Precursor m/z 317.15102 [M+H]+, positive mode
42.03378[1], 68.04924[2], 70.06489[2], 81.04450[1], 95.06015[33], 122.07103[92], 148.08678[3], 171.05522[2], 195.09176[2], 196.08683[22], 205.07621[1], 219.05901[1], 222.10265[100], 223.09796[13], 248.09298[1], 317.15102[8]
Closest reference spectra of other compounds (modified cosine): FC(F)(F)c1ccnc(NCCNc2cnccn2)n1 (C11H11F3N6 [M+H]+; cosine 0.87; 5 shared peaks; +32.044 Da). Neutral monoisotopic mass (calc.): 316.1436. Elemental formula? C18H16N6. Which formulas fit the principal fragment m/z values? 223.09796 C13H11N4+, 222.10265 C14H12N3+, 196.08683 C12H10N3+, 148.08678 C8H10N3+, 122.07103 C6H8N3+. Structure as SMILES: N#Cc1cc2ccccc2nc1N1CCN(c2ccncn2)CC1. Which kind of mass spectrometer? Orbitrap ID-X. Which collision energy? NCE 45.
